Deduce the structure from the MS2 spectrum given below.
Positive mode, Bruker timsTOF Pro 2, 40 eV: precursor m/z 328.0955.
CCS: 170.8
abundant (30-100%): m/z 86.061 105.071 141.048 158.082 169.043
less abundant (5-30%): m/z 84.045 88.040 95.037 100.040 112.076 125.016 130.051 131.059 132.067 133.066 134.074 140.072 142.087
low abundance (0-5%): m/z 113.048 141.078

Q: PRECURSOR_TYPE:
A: [M+H]+
Q: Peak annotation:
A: 169.043 C9H10ClO+; 158.082 C7H12NO3+; 141.048 C8H10Cl+; 105.071 C8H9+; 86.061 C4H8NO+
Q: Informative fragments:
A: 125.016 = chlorobenzyl
Q: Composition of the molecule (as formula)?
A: C15H18ClNO5
Q: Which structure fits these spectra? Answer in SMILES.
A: Cc1ccc(Cl)c(OC(C)C(=O)N2CCOC(C(=O)O)C2)c1
